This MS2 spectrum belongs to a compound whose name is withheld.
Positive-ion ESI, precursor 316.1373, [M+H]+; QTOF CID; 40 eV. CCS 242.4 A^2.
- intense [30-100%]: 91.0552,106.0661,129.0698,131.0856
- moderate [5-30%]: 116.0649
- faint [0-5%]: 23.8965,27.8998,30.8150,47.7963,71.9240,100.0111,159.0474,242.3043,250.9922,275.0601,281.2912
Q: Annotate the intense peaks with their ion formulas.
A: 131.0856 C10H11+, 129.0698 C10H9+, 106.0661 C7H8N+, 91.0552 C7H7+
Q: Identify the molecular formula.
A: C18H21NO2S
Q: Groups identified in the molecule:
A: aniline nitrogen, benzene ring
Q: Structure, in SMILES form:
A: CS(=O)(=O)Cc1ccccc1NCC1CC1c1ccccc1
